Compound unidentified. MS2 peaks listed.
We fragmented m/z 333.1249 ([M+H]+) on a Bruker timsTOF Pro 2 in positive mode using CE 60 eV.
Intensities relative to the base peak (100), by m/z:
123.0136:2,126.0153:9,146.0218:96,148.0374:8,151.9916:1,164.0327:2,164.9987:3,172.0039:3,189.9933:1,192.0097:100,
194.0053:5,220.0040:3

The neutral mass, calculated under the [M+H]+ assumption, is 333.1249 - 1.0073 = 332.1176 Da.
Even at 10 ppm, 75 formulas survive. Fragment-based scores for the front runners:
C10H17FN8O2S -0.9 ppm, 98%
C15H19F3N2OS +1.8 ppm, 98%
C11H21N6O2PS -2.4 ppm, 100%
C13H16N8OS +2.5 ppm, 100%
C12H18ClFN6O2 +3.7 ppm, 98%
Peak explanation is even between C15H19F3N2OS and C13H16N8OS. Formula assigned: C15H19F3N2OS (+1.8 ppm, RDBE 6).
Product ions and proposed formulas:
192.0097 C7H5F3NS+, loss of C8H15NO
148.0374 C6H5F3N+, loss of C9H15NOS
146.0218 C6H3F3N+, loss of C9H17NOS
126.0153 C6H2F2N+, loss of C9H18FNOS
Putative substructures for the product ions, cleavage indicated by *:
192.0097 *CSc1ccc(C(F)(F)F)cn1
148.0374 *c1ccc(C(F)(F)F)cn1
146.0218 *c1ccc(C(F)(F)F)cn1
Everything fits O=C(CSc1ccc(C(F)(F)F)cn1)NC1CCCCCC1, a C15H19F3N2OS molecule.
